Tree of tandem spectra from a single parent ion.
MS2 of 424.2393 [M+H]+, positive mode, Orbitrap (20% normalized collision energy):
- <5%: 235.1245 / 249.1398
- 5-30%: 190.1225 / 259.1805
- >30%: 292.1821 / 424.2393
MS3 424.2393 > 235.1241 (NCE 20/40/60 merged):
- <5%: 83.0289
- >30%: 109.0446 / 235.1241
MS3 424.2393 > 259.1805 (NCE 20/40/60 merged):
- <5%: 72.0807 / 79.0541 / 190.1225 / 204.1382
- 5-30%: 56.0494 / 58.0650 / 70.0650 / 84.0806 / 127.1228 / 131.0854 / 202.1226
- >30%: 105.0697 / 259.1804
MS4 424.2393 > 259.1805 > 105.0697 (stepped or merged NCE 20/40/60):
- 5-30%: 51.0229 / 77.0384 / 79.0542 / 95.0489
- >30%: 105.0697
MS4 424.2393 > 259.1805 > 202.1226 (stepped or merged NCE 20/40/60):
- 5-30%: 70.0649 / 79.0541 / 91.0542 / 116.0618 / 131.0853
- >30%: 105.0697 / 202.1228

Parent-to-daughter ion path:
C25H31FN3O2+ -(C12H15NO)-> C13H16FN2O+
C25H31FN3O2+ -(C9H8FNO)-> C16H23N2O+ -(C8H14N2O)-> C8H9+
C25H31FN3O2+ -(C9H8FNO)-> C16H23N2O+ -(C3H7N)-> C13H16NO+
- Assigned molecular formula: C25H30FN3O2
- Assigned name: 1-[(4-FLUOROPHENYL)METHYL]-3-{4-[2-(3-METHYLPHENYL)ACETYL]-1,4-DIAZEPAN-1-YL}PYRROLIDIN-2-ONE
- Predicted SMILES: Cc1cccc(CC(=O)N2CCCN(C3CCN(Cc4ccc(F)cc4)C3=O)CC2)c1
